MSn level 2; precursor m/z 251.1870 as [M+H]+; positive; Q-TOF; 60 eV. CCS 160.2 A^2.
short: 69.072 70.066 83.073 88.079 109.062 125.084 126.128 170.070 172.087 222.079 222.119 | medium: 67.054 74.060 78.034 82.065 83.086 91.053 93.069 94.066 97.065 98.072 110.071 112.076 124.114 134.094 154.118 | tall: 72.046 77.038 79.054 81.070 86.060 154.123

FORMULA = C13H22N4O
SMILES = Cc1nnc(CN2CCOC3CCCCC32)n1C
